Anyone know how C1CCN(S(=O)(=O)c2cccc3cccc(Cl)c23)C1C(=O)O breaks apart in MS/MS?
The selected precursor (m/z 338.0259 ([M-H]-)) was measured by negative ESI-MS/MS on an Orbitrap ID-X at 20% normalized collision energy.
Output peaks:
161.0149   16 [C5H7NO3S-]; 177.0096   16 [C5H7NO4S-]; 224.9762   100; 338.0233   10
